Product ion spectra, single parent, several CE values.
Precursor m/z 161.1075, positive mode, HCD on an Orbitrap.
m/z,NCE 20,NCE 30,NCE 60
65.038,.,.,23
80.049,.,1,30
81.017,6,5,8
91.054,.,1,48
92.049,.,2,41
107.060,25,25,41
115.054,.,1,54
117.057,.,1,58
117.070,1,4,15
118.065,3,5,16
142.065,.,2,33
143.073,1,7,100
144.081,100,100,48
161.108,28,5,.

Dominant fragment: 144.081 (C10H10N+) at low energy, 143.073 (C10H9N+) at high energy.
Q: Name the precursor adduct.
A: [M+H]+
Q: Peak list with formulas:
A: 144.081 C10H10N+, 143.073 C10H9N+, 118.065 C8H8N+, 117.070 C9H9+, 117.057 C8H7N+, 115.054 C9H7+, 107.060 C6H7N2+, 92.049 C6H6N+
Q: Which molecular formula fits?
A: C10H12N2
Q: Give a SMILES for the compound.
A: c1ccc(C2CC=CCN2)cn1
Q: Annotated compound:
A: Anatabine
Q: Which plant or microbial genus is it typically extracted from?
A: Nicotiana
